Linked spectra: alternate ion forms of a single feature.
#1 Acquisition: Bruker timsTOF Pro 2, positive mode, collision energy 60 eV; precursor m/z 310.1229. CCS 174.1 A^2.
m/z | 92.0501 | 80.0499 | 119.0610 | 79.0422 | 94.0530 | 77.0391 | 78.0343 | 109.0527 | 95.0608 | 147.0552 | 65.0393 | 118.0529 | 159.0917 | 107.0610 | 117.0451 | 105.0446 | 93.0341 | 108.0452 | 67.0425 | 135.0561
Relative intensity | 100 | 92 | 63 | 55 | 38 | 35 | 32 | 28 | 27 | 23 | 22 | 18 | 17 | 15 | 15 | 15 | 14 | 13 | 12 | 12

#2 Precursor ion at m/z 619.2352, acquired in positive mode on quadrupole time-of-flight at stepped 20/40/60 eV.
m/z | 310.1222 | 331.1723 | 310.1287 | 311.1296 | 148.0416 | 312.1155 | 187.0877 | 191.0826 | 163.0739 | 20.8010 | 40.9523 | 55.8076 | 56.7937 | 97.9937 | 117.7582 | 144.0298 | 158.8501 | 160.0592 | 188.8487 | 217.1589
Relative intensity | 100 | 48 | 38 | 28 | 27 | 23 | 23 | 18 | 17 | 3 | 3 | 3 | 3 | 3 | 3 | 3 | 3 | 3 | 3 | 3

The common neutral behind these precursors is 309.1156 from 310.1229 as [M+H]+, 309.1140 from 619.2352 as [2M+H]+.
{"formula": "C14H19N3O3S", "fragments": "from the [M+H]+ precursor, 147.0552 C8H7N2O+; 109.0527 C6H7NO+; 95.0608 C5H7N2+; 94.0530 C5H6N2+; 77.0391 C6H5+", "smiles": "CC(C)c1nc(COc2cccc(N=S(C)(C)=O)c2)no1", "name": "dimethyl[(3-{[5-(propan-2-yl)-1,2,4-oxadiazol-3-yl]methoxy}phenyl)imino]-lambda6-sulfanone"}
